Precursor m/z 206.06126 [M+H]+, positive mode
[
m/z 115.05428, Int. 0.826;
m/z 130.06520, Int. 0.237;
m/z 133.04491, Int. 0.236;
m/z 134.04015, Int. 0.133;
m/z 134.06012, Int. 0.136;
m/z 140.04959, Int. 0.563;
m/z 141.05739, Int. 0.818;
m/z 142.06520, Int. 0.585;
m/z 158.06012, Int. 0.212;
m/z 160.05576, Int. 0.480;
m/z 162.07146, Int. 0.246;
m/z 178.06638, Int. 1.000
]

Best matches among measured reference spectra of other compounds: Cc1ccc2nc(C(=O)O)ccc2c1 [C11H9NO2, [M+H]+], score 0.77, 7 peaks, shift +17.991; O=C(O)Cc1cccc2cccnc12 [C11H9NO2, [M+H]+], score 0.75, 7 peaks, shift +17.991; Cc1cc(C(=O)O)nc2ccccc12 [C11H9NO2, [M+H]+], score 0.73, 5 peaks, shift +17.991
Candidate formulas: C11H8FNO2 (+0.4 ppm), C6H11F4NS (-4.1 ppm), C6H9ClFN5 (+4.5 ppm)
Provide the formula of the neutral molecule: C11H8FNO2
Parent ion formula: C11H9FNO2+
Fragment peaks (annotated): 178.06638 C10H9FNO+, 142.06520 C10H8N+, 141.05739 C10H7N+
Which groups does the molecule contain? carboxylic acid; benzene ring; pyridine; aryl fluoride
Propose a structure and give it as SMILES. Cc1cc(F)c2ncc(C(=O)O)cc2c1
Instrument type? Orbitrap ID-X
CE: NCE 60%
